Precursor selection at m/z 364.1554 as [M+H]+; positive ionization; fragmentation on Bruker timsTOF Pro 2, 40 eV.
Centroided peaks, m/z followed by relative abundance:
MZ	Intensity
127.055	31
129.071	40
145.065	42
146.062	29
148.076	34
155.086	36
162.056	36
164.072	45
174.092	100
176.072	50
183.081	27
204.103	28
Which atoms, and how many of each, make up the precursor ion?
C22H22NO4+
What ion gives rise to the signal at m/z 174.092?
C11H12NO+
Which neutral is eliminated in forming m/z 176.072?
C12H12O2
Formula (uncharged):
C22H21NO4
Can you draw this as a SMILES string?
c12cc(OCC(O)COc3ccc4ccccc4c3)ccc1NC(=O)CC2
